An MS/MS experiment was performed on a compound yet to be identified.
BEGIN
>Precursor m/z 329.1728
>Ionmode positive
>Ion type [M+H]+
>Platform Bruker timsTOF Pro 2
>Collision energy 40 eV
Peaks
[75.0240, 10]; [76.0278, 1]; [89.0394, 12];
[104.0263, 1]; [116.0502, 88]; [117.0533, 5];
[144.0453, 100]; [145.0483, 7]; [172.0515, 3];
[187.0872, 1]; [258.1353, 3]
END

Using [M+H]+, the arithmetic 329.1728 - 1.0073 gives 328.1655 Da for M.
Candidates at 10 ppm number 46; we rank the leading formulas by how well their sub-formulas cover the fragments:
C16H20N6O2 +2.3 ppm, 100%
C13H21FN6O3 -1.2 ppm, 99%
C8H22ClFN10O +1.4 ppm, 96%
The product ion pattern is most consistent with C16H20N6O2 (mass error +2.3 ppm, RDBE 10).
Identify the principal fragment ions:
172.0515 C9H6N3O+, loss of C7H15N3O
144.0453 C9H6NO+, loss of C7H15N5O
116.0502 C8H6N+, loss of C8H15N5O2
89.0394 C7H5+, loss of C9H16N6O2
75.0240 C6H3+, loss of C10H18N6O2
Structural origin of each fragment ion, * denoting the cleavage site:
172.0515 *C(=O)c1cccc(-n2ccnn2)c1
75.0240 *c1cccc(*)c1
Annotation: CCNC(=O)N1CCN(C(=O)c2cccc(-n3ccnn3)c2)CC1, C16H20N6O2
